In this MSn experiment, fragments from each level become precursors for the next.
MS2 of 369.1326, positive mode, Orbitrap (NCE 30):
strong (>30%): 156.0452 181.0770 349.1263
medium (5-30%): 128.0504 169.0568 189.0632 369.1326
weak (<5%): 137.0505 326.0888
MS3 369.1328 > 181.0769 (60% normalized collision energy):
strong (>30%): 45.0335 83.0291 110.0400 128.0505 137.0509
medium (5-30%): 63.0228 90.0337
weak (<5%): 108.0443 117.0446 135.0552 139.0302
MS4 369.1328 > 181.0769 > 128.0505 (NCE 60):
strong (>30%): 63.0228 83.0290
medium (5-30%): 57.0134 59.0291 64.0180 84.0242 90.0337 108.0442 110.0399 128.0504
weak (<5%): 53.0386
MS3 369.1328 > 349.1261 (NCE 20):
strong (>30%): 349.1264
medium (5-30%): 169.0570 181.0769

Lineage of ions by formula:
C17H17F4N4O+ -(C8H7F3N2)-> C9H10FN2O+
C17H17F4N4O+ -(FH)-> C17H16F3N4O+
ADDUCT	[M+H]+
FORMULA	C17H16F4N4O
SMILES	Cc1cnc(C(=O)N2CCN(c3ccc(C(F)(F)F)cn3)CC2)c(F)c1
